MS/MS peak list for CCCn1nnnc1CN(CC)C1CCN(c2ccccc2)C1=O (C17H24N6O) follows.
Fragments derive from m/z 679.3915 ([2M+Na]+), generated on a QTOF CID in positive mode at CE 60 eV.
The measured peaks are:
mz[84.081] = 62 [C5H10N+]
mz[86.096] = 40 [C5H12N+]
mz[182.059] = 369 [C10H9NNaO+]
mz[183.066] = 263
mz[189.140] = 216 [C12H17N2+]
mz[211.084] = 64 [C11H12N2NaO+]
mz[217.134] = 660 [C13H17N2O+]
mz[239.116] = 478 [C13H16N2NaO+]
mz[266.127] = 357
mz[351.191] = 999 [C17H24N6NaO+]
CCS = 258.2
